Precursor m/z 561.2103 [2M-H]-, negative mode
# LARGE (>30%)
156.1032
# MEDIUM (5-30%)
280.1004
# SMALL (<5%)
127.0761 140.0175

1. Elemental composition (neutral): C14H19NO3S
2. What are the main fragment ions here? 280.1004 C14H18NO3S-, 156.1032 C8H14NO2-, 140.0175 C6H6NOS-
3. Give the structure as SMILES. C1CCCC(CNC(=O)Cc2ccsc2)(C(=O)O)C1
4. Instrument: Bruker timsTOF Pro 2
5. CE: 60 eV
6. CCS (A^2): 241.0
